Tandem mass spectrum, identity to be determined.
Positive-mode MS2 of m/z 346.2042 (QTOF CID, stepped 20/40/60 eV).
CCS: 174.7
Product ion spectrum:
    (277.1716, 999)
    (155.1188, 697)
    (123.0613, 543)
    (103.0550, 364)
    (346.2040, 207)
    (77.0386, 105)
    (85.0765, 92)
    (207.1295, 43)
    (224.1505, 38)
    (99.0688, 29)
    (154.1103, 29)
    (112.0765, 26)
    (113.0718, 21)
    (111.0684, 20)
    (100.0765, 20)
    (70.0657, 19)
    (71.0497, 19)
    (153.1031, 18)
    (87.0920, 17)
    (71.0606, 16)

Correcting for [M+H]+, the parent compound comes out at 346.2042 - 1.0073 = 345.1969 Da.
Of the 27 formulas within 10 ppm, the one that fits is C18H24FN5O (+1.3 ppm, RDBE 9).
Taking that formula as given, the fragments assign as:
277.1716 C16H22FN2O+, loss of C2H3N3
155.1188 C8H15N2O+, loss of C10H10FN3
123.0613 C8H8F+, loss of C10H17N5O
85.0765 C4H9N2+, loss of C14H16FN3O
77.0386 C6H5+, loss of C12H20FN5O; phenyl
Bond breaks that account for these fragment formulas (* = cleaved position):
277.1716 *CCCC(=O)N1CCN(C(C)c2ccccc2F)CC1
123.0613 *C(C)c1ccccc1F
85.0765 *N1CCN(*)CC1
77.0386 *c1ccccc1*
Answer: C18H24FN5O, CC(c1ccccc1F)N1CCN(C(=O)CCCn2cncn2)CC1
